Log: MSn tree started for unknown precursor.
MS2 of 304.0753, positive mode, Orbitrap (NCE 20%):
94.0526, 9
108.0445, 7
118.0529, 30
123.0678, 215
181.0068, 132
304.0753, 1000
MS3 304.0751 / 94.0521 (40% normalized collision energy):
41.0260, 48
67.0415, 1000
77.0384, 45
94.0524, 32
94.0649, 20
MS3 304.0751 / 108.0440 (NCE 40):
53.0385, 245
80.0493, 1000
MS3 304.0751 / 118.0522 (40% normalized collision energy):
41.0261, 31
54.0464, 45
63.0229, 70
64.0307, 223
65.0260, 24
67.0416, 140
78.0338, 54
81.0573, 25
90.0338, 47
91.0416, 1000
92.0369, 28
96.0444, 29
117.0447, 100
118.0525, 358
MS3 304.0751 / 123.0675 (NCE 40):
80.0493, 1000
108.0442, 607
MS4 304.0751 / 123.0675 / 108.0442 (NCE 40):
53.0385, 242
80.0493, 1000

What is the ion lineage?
C14H14N3O3S+, minus C8H8N2O2S gives C6H6NO+
C14H14N3O3S+, minus C7H8NO3S gives C7H6N2+
C14H14N3O3S+, minus C7H5N2O2S gives C7H9NO+, minus CH3 gives C6H6NO+
{"adduct": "[M+H]+", "formula": "C14H13N3O3S", "smiles": "COc1ccccc1NS(=O)(=O)c1c[nH]c2ncccc12"}
